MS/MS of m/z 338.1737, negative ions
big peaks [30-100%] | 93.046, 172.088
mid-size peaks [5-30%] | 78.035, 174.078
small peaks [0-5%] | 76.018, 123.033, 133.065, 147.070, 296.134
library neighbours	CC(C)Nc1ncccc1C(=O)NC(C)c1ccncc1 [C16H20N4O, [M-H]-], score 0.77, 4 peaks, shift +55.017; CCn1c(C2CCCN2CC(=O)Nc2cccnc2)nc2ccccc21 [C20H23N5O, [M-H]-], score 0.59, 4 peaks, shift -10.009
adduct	[M-H]-
formula	C17H21N7O
rdbe	11
smiles	CCc1c(C(=O)NCc2nncn2C(C)C)cnn1-c1ccccn1
instrument	Bruker timsTOF Pro 2
collision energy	40 eV
ccs	187.5
